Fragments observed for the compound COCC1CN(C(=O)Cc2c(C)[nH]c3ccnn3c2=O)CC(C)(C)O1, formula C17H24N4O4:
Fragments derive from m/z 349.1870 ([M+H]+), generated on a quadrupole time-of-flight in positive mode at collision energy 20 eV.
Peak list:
# dominant
160.134, 162.067, 190.062, 349.188
# intermediate
331.177
Ion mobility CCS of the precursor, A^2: 182.9
